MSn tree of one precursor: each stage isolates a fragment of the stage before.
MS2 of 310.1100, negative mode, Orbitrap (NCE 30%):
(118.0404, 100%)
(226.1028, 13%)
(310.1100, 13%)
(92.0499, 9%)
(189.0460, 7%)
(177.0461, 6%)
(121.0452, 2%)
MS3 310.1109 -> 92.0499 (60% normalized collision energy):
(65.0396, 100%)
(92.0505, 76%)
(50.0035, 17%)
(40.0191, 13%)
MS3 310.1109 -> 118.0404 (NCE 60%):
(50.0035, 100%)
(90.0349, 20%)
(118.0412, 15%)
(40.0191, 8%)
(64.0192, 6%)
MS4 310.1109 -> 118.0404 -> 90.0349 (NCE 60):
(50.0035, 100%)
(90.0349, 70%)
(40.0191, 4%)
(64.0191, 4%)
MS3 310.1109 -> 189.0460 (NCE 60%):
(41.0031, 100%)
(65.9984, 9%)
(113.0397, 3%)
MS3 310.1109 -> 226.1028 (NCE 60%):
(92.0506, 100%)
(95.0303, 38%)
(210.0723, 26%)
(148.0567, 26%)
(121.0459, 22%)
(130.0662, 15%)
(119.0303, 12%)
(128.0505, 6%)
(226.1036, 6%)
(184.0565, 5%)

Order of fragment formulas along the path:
C16H13FN5O- -(C10H9FN2O)-> C6H4N3- -(N2)-> C6H4N-
Question: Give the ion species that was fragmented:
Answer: [M-H]-
Question: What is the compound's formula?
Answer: C16H14FN5O
Question: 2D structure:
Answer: CC(=NNC(=O)Cn1nc2ccccc2n1)c1ccc(F)cc1
